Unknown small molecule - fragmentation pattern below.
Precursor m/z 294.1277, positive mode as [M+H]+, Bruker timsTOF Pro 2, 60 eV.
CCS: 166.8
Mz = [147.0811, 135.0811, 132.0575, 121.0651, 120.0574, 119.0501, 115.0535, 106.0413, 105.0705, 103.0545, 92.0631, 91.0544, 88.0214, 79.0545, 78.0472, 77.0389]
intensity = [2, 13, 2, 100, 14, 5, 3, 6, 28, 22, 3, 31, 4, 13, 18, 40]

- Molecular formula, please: C14H19N3O2S
- Substructure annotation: alcohol, methoxy, aniline nitrogen, benzene ring
- Suggested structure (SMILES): CCc1nsc(NC(CCO)c2ccc(OC)cc2)n1
